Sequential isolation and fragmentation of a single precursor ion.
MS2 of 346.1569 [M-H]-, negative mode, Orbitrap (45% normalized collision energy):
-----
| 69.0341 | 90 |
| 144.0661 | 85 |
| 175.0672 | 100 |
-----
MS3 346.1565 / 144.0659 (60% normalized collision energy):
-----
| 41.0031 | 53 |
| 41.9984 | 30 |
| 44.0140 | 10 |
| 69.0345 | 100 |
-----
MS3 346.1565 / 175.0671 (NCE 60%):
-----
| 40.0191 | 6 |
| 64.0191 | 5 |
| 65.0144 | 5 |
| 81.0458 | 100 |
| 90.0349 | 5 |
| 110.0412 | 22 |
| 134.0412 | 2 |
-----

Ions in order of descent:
C18H21FN3O3-, minus C12H11FN2 gives C6H10NO3-
C18H21FN3O3-, minus C8H13NO3 gives C10H8FN2-
From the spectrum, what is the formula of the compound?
C18H22FN3O3
Structural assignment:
Cc1c(C(C)NC(=O)C2(O)CCOCC2)cnn1-c1ccc(F)cc1
